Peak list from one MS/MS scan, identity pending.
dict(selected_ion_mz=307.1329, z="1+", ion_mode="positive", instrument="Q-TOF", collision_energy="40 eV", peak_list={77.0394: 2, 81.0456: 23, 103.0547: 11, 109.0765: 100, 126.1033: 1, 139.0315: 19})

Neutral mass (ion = [M+H]+): 307.1329 - 1.0073 = 306.1256 Da.
Of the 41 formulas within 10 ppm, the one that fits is C15H19ClN4O (+2.9 ppm, RDBE 8).
Annotated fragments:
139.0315 C8H8Cl+, loss of C7H12N4O
109.0765 C6H9N2+, loss of C9H11ClN2O
103.0547 C8H7+, loss of C7H13ClN4O
81.0456 C4H5N2+, loss of C11H15ClN2O
Portions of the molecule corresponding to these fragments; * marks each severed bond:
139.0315 *C(C)c1ccc(Cl)cc1
109.0765 *Cc1ccn(CC)n1
103.0547 *c1ccc(C(*)C)cc1
Correct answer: c1cc(Cl)ccc1C(C)NC(=O)NCc1ccn(CC)n1 with formula C15H19ClN4O
